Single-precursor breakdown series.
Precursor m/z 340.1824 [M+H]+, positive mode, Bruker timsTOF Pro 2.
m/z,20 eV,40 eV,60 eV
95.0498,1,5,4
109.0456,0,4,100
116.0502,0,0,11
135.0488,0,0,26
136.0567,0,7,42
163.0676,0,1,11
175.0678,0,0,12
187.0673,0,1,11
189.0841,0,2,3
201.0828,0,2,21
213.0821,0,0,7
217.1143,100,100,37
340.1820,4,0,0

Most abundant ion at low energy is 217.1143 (C13H14FN2+); at high energy it is 109.0456 (C7H6F+).
Q: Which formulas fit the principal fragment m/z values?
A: 217.1143 C13H14FN2+, 201.0828 C12H10FN2+, 187.0673 C11H8FN2+, 175.0678 C10H8FN2+, 163.0676 C9H8FN2+, 109.0456 C7H6F+
Q: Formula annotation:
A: C20H22FN3O
Q: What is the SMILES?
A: CC(C)C#CC(=O)N1CC(C)(C)C1c1nccn1-c1cccc(F)c1
